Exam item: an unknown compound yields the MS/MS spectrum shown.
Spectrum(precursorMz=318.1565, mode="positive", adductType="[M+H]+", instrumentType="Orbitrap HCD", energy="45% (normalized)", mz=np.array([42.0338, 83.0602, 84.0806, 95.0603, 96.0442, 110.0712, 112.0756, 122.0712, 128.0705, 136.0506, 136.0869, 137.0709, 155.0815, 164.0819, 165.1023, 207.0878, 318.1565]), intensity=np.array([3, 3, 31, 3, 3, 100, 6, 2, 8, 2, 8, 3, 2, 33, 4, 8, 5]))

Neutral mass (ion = [M+H]+): 318.1565 - 1.0073 = 317.1492 Da.
16 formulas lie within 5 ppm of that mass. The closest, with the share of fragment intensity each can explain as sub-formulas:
C15H19N5O3 +1.4 ppm, 100%
C12H20FN5O4 -2.2 ppm, 96%
C9H20N9O2P +4.6 ppm, 100%
Tied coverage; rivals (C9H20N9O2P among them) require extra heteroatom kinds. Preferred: C15H19N5O3, +1.4 ppm, RDBE 9.
Working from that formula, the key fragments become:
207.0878 C9H11N4O2+, loss of C6H9NO
164.0819 C8H10N3O+, loss of C7H10N2O2
136.0869 C7H10N3+, loss of C8H10N2O3
128.0705 C6H10NO2+, loss of C9H10N4O
112.0756 C6H10NO+, loss of C9H10N4O2
110.0712 C5H8N3+, loss of C10H12N2O3
84.0806 C5H10N+, loss of C10H10N4O3; tetrahydropyridinium (piperidine type)
Fragments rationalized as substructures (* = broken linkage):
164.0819 *C1CCN(c2cnn(C)c2)C1=O
110.0712 *CN(*)c1cnn(C)c1
84.0806 *C1CCCCN1*
Hence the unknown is Cn1cc(N2CCC(N3C(=O)C4CCCCN4C3=O)C2=O)cn1, corresponding to C15H19N5O3.
